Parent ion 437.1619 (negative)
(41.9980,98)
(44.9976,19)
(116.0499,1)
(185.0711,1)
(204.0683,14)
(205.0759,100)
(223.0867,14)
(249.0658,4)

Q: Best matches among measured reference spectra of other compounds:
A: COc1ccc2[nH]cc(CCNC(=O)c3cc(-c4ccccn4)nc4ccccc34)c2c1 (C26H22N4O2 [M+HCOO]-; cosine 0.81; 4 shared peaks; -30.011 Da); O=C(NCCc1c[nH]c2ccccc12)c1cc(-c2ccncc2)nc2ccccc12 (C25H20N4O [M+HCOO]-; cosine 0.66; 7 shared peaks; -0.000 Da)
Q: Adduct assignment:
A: [M+HCOO]-
Q: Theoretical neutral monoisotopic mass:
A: 392.1637
Q: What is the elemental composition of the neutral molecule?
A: C25H20N4O
Q: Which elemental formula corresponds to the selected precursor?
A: C26H21N4O3-
Q: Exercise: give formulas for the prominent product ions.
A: 41.9980 CNO-
Q: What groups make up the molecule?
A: amide; benzene ring; pyridine; indole
Q: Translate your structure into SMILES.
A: O=C(NCCc1c[nH]c2ccccc12)c1cc(-c2cccnc2)nc2ccccc12
Q: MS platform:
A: Orbitrap ID-X
Q: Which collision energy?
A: NCE 60
